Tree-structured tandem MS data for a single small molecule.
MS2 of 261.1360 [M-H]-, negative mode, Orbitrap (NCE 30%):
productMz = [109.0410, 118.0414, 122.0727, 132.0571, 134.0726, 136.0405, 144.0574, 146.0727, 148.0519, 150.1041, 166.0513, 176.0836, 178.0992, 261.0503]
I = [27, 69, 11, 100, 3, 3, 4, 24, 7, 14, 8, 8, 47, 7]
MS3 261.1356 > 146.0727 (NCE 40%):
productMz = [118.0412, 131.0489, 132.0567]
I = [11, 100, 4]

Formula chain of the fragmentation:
C13H17N4O2- -(C5H9NO2)-> C8H8N3-
1. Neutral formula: C13H18N4O2
2. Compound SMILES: O=C(Nc1cccnc1N1CCOCC1)NC1CC1
